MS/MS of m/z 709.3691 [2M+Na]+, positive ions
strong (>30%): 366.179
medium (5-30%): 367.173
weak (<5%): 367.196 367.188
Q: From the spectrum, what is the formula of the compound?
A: C19H25N3O3
Q: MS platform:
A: Bruker timsTOF Pro 2
Q: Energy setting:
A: 20 eV
Q: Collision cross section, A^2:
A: 286.8
